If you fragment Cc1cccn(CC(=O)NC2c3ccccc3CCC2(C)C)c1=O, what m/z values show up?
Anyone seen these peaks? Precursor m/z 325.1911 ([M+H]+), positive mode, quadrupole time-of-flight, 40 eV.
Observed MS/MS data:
mz,intensity,formula
91.055,4,C7H7+
92.050,10,C6H6N+
94.066,2,C6H8N+
115.055,5,C9H7+
117.071,100,C9H9+
122.061,32,C7H8NO+
131.086,7,C10H11+
150.056,30,C8H8NO2+
159.118,63,C12H15+
